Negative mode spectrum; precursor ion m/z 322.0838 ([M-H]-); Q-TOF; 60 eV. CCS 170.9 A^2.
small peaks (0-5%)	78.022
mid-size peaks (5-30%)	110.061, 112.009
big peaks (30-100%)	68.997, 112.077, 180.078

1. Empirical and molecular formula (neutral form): C12H16F3N3O2S
2. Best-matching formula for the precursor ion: C12H15F3N3O2S-
3. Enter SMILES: O=C(Nc1ncc(C)s1)N1CCC(C(O)C(F)(F)F)CC1
